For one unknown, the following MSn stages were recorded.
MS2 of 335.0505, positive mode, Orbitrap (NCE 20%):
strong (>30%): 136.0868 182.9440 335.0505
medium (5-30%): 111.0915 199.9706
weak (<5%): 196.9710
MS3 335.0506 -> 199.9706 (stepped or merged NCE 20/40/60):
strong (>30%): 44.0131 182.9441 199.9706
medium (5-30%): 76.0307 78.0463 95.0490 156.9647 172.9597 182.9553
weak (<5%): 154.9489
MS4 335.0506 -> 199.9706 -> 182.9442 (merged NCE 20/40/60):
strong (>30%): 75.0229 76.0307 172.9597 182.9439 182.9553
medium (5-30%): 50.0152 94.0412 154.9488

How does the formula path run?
C14H16BrN4O+ -(C7H9N3)-> C7H7BrNO+ -(H3N)-> C7H4BrO+
Adduct	[M+H]+
Formula	C14H15BrN4O
Smiles	CCn1ncc(C=NNC(=O)c2cccc(Br)c2)c1C
